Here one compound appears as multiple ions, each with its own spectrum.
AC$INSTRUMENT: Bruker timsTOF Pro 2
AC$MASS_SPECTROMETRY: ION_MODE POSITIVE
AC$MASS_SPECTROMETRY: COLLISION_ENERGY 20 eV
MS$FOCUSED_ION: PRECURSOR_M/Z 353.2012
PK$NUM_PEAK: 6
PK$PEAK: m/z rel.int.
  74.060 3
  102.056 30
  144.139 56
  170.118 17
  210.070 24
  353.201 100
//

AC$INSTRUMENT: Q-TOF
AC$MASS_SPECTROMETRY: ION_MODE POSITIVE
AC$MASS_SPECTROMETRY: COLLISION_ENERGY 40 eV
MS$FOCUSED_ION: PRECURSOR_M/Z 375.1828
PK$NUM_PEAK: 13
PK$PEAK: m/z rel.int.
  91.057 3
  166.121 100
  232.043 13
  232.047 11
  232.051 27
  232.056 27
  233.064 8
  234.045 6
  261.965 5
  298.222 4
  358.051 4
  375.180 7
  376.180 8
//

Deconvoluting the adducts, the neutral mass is 352.1939 from 353.2012 as [M+H]+; 352.1936 from 375.1828 as [M+Na]+.
Q: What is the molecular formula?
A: C17H28N4O2S
Q: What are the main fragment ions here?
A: from the [M+H]+ precursor, 210.070 C9H12N3OS+, 170.118 C9H16NO2+, 144.139 C8H18NO+, 102.056 C4H8NO2+
Q: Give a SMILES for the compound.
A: COCCN(C(=O)Nc1nnc(C2CCCCC2)s1)C1CCCC1
